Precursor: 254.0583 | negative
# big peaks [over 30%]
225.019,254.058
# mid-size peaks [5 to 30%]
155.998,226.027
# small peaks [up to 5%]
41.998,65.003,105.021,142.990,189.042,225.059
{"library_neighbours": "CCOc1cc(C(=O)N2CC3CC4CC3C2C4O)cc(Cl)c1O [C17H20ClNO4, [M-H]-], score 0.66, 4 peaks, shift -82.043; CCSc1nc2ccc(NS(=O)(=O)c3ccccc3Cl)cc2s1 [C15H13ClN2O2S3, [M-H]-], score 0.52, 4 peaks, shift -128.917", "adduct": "[M-H]-", "neutral_mass": "255.0662", "formula": "C12H14ClNO3", "fragments": "226.027 C10H9ClNO3-, 225.019 C10H8ClNO3-, 155.998 C7H5ClO2-, 142.990 C6H4ClO2-", "neutral_losses": "C2H4 (ethylene) to 226.027", "diagnostic_ions": "41.998 = cyanate", "name": "3-chloro-N-cyclopropyl-5-ethoxy-4-hydroxybenzamide", "smiles": "O=C(NC1CC1)c1cc(Cl)c(O)c(OCC)c1", "instrument": "Orbitrap ID-X", "collision_energy": "merged NCE 20/30/60"}
